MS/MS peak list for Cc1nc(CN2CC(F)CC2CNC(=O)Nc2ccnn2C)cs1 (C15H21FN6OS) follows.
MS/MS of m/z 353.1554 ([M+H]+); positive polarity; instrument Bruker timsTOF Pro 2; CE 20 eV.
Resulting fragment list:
{"mass_to_charge": [112.022,124.051,213.086,230.113,256.093,353.156],
 "height": [3,22,40,100,7,17]}
